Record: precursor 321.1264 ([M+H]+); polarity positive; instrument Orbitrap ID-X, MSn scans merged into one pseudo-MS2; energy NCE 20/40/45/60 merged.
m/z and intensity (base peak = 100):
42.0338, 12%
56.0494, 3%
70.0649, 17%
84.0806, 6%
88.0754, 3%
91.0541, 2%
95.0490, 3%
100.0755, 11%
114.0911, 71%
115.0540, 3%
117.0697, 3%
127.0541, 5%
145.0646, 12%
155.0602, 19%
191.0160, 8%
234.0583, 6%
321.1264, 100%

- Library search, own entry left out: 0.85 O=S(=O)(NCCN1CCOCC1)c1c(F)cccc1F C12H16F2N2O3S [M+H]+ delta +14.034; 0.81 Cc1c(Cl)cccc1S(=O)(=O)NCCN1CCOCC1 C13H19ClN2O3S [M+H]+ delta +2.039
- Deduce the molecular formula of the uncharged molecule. C16H20N2O3S
- Do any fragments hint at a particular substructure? 100.0755 = methylene-morpholinium
- Proposed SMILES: O=S(=O)(NCCN1CCOCC1)c1ccc2ccccc2c1
- Putative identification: N-[2-(morpholin-4-yl)ethyl]naphthalene-2-sulfonamide
